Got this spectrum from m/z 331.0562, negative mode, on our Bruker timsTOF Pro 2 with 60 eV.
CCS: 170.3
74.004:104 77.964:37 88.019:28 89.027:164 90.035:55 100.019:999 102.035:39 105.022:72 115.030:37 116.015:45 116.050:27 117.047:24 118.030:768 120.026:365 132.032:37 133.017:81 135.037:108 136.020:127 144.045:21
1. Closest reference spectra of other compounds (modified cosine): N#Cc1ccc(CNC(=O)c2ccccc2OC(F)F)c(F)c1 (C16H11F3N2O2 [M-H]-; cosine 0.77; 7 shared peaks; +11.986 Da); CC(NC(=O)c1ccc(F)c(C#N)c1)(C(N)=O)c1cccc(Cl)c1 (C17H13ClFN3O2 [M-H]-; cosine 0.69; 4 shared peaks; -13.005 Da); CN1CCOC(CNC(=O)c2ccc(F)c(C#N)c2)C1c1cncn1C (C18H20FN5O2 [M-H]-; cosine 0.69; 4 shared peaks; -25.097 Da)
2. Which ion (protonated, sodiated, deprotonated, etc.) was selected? [M-H]-
3. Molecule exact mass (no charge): 332.0631
4. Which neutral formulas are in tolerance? C18H17ClO2S (-0.9 ppm), C16H13FN2O3S (+1.2 ppm), C9H17ClN2O9 (+3.7 ppm), C9H10F2N8O2S (+5.8 ppm); 100 CHNOPSFCl formulas within 10 ppm
5. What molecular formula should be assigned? C16H13FN2O3S
6. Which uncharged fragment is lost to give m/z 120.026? C9H9NO3S
7. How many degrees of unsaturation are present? 11
8. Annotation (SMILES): N#Cc1ccc(S(=O)(=O)NC2c3ccccc3CC2O)c(F)c1
9. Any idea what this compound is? 4-cyano-2-fluoro-N-(2-hydroxy-2,3-dihydro-1H-inden-1-yl)benzene-1-sulfonamide
